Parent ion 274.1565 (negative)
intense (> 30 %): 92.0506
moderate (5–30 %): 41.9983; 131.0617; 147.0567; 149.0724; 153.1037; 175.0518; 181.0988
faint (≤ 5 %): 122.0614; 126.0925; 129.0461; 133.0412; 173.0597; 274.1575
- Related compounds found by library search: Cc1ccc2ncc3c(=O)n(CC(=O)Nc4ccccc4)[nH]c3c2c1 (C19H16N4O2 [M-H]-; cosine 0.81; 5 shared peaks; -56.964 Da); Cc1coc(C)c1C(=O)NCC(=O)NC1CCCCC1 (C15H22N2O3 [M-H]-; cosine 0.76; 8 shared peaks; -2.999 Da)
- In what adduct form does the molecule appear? [M-H]-
- Which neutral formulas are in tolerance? C8H21N9S (-1.0 ppm), C15H21N3O2 (+1.5 ppm), C13H26NO3P (-4.6 ppm); 5 CHNOPSFCl formulas within 5 ppm
- Empirical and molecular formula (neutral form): C15H21N3O2
- Anything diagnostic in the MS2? 41.9983 = cyanate
- What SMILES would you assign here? Cc1ncccc1C(=O)NCC(=O)NC1CCCCC1
- Instrument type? Orbitrap ID-X
- CE: 45% (normalized)
